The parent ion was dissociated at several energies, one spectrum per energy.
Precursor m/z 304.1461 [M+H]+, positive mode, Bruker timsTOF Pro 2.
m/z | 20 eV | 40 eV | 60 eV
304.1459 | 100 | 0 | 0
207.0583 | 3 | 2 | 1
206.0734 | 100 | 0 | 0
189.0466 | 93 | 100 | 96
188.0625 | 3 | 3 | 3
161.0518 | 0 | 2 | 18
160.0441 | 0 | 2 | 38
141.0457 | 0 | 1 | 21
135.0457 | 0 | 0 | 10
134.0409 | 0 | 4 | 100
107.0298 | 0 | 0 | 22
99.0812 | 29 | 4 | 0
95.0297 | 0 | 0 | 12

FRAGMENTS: 206.0734 C10H9FN3O+, 189.0466 C10H6FN2O+, 161.0518 C9H6FN2+, 160.0441 C9H5FN2+, 99.0812 C6H11O+, 95.0297 C6H4F+
FORMULA: C16H18FN3O2
SMILES: CC1(NC(=O)c2ccn(-c3ccc(F)cc3)n2)CCCOC1
